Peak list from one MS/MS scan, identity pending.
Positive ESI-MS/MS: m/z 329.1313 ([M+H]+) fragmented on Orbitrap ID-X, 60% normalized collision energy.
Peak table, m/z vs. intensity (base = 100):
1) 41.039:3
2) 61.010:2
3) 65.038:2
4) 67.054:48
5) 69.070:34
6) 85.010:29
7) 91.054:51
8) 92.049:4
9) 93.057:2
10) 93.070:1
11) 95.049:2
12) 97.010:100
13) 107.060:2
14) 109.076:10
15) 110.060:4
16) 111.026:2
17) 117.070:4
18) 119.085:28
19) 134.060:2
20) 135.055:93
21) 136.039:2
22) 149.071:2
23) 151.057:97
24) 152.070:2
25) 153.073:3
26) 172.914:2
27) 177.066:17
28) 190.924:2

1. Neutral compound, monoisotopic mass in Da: 328.1245
2. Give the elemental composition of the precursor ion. C18H21N2O2S+
3. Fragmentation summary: 151.057 C9H11S+, 135.055 C7H7N2O+, 97.010 C5H5S+
4. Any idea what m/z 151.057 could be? C9H11S+
5. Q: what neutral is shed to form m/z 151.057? C9H10N2O2
6. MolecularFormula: C18H20N2O2S
7. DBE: 10
8. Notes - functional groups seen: amide, benzene ring, thiophene
9. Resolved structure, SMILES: CC(=O)Nc1cccc(NC(=O)C2(c3cccs3)CCCC2)c1
